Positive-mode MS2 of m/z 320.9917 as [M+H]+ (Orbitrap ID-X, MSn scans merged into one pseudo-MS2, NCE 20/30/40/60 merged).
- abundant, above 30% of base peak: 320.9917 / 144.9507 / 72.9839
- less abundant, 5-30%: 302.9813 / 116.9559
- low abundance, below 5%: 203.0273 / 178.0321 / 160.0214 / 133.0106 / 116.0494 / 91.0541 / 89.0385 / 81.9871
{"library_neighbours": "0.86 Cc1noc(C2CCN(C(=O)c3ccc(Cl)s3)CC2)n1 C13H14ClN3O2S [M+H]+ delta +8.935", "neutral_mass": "319.9845", "candidate_formulas": "C14H9ClN2OS2 (-0.2 ppm), C7H8F3N2O5PS (+0.2 ppm), C10H8O10S (+1.9 ppm), C9HClF4N6O (+2.4 ppm), C7H7ClF2N2O8 (-4.6 ppm); 41 CHNOPSFCl formulas within 5 ppm", "formula": "C14H9ClN2OS2", "smiles": "O=C(Nc1nc(-c2ccccc2)cs1)c1ccc(Cl)s1"}
